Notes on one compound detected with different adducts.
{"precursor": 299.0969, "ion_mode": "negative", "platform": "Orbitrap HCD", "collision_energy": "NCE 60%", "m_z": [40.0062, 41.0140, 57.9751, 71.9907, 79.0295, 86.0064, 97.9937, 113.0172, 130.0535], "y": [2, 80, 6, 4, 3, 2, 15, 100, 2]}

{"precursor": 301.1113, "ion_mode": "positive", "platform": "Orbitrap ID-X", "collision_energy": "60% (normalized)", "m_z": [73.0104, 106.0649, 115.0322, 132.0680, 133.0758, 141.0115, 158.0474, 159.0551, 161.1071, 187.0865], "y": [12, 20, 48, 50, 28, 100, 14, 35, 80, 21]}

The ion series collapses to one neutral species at 300.1042 from 299.0969 as [M-H]-, 300.1040 from 301.1113 as [M+H]+.
What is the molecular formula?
C15H16N4OS
Key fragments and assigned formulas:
from the [M-H]- precursor, 113.0172 C4H5N2S-, 97.9937 C3H2N2S-, 41.0140 CHN2-
Structure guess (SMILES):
CCn1cc(NC(=O)Nc2nc(C)cs2)c2ccccc21
